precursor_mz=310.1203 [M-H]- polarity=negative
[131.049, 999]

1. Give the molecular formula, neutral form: C17H17N3O3
2. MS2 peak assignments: 131.049 C9H7O-
3. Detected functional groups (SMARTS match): carboxylic acid, methoxy, aniline nitrogen, benzene ring, pyrazole
4. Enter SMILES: COCc1cccc(CNc2ccc3[nH]nc(C(=O)O)c3c2)c1
5. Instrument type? Bruker timsTOF Pro 2
6. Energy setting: 40 eV
7. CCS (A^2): 174.8
